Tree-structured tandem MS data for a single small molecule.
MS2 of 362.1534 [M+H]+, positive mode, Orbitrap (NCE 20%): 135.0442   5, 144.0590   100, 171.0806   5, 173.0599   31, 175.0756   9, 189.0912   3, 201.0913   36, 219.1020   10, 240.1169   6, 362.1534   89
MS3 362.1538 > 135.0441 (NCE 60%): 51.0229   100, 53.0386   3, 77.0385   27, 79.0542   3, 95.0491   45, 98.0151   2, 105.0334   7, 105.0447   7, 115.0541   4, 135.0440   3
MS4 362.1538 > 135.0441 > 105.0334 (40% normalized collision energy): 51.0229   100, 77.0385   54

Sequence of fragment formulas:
C18H24N3O3S+ -(C10H17N3OS)-> C8H7O2+ -(CH2O)-> C7H5O+
Q: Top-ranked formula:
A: C18H23N3O3S
Q: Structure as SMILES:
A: CCCc1nsc(NCC2(c3ccc4c(c3)OCO4)CCOCC2)n1
